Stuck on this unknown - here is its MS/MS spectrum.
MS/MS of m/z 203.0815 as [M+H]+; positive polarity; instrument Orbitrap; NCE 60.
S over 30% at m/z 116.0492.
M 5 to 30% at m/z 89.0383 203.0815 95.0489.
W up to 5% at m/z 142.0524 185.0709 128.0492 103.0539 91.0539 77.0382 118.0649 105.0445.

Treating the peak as [M+H]+ leaves a neutral of 203.0815 - 1.0073 = 202.0742 Da.
A 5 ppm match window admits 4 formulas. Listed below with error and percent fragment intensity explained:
C11H10N2O2 0.0 ppm, 100%
C8H14ClF3 +3.0 ppm, 0%
C6H11ClN6 +4.2 ppm, 1%
No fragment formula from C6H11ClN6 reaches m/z 142.0524, yet C11H10N2O2 explains it as C9H6N2+.
The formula C11H10N2O2 best accounts for the observed fragments, at 0.0 ppm and RDBE 8.
Main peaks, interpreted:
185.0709 C11H9N2O+, loss of water (H2O)
142.0524 C9H6N2+, loss of C2H5O2
Matched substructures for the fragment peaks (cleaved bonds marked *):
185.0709 *C(=O)c1cc(-c2ccccc2)n(C)n1
142.0524 *c1cc(-c2ccccc2)n(*)n1
Identified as 1-Methyl-5-phenyl-1H-pyrazole-3-carboxylic acid (C11H10N2O2); SMILES: Cn1nc(C(=O)O)cc1-c1ccccc1
